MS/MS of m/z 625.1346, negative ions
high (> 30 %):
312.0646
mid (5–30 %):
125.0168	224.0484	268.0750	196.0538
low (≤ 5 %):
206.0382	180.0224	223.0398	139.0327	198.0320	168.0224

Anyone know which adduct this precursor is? [2M-H]-
Exact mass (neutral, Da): 313.0717
Molecular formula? C14H16ClNO5
Total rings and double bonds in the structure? 7
Substructure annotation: carboxylic acid; amide; benzene ring; aryl chloride
What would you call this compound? 2-{N-[(4-chlorophenyl)methyl]-1-(1,4-dioxan-2-yl)formamido}acetic acid
Connectivity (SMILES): O=C(O)CN(Cc1ccc(Cl)cc1)C(=O)C1COCCO1
MS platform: Bruker timsTOF Pro 2
Energy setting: stepped 20/40/60 eV
CCS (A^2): 242.1
